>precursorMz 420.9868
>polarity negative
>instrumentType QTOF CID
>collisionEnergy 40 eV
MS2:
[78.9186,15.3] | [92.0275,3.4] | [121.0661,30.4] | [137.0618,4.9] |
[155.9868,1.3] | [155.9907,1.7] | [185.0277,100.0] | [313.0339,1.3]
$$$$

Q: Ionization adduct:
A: [M-H]-
Q: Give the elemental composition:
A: C17H15BrN2O4S
Q: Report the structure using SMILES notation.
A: CCOc1cccc(S(=O)(=O)Nc2noc(-c3ccccc3)c2Br)c1
Q: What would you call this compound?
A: N-(4-bromo-5-phenyl-1,2-oxazol-3-yl)-3-ethoxybenzene-1-sulfonamide
